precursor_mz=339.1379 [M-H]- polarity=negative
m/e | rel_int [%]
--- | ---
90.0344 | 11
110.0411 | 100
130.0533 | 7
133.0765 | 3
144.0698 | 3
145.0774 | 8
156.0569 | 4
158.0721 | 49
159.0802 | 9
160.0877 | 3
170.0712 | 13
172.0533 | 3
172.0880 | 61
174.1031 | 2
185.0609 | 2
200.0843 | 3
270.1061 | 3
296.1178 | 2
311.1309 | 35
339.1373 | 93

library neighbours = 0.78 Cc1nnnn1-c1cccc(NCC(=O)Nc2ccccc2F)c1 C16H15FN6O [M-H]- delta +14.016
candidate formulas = C17H17FN6O (+1.1 ppm), C22H19F3 (+3.8 ppm), C9H21F5N6S (-4.9 ppm), C12H20N8O2S (+6.4 ppm), C9H18F2N8O4 (+9.6 ppm); 59 CHNOPSFCl formulas within 10 ppm
formula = C17H17FN6O
precursor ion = C17H16FN6O-
smiles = Cc1ccc(NCC(=O)Nc2cccc(F)c2)cc1-n1nnnc1C
instrument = Bruker timsTOF Pro 2
collision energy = stepped 20/40/60 eV
ccs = 187.3
